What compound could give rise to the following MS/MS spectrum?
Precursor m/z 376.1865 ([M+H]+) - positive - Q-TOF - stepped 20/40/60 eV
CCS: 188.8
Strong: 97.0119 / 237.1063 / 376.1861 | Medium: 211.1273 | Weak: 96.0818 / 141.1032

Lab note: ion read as [M+H]+, so M = 376.1865 - 1.0073 = 375.1792 Da.
Of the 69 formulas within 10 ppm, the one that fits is C20H26FN3OS (+3.1 ppm, RDBE 9).
Assign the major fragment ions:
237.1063 C12H17N2OS+, loss of C8H10FN
141.1032 C7H13N2O+, loss of C13H14FNS
96.0818 C6H10N+, loss of C14H17FN2OS
Substructures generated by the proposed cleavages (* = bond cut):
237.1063 *C(=O)NCC1CCCN(Cc2cccs2)C1
141.1032 *C(=O)NCC1CCCN(*)C1
The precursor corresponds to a C20H26FN3OS species with structure O=C(NCCc1ccccc1F)NCC1CCCN(Cc2cccs2)C1.
